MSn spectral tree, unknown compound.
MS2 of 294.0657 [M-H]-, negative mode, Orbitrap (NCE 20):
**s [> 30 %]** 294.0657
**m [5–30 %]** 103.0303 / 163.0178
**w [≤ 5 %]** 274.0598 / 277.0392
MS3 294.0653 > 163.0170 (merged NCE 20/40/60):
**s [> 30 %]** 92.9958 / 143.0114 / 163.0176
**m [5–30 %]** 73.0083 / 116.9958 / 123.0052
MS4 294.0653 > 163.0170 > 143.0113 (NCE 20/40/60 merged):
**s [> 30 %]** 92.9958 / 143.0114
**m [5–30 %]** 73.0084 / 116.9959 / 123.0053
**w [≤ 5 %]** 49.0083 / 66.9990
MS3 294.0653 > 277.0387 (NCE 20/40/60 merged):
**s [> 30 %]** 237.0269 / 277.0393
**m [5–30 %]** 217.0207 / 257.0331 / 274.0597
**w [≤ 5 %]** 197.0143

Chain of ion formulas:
C14H8F4N3- -(C7H5N3)-> C7H3F4- -(FH)-> C7H2F3-
C14H8F4N3- -(H3N)-> C14H5F4N2-
Question: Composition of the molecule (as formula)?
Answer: C14H9F4N3
Question: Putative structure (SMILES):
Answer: FC(F)(F)c1cc(F)cc(CNc2ccc(C#N)nc2)c1
